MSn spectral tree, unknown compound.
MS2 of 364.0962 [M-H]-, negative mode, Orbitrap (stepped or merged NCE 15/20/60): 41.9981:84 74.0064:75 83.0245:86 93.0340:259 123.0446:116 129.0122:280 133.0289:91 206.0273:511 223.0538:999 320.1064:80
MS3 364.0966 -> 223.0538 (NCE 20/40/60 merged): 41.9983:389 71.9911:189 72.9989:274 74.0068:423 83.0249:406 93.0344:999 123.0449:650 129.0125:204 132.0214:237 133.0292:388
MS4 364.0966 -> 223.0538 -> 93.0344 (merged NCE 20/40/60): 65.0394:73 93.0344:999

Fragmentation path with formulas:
C16H18N3O5S- -(C6H7NO3)-> C10H11N2O2S- -(C4H6N2OS)-> C6H5O-
1. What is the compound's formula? C16H19N3O5S
2. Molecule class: Organoheterocyclic compounds > Lactams > Beta lactams
3. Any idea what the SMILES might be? S1C2C(NC(=O)C(N)c3ccc(O)cc3)C(=O)N2C(C(=O)O)C1(C)C
4. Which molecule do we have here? amoxicillin
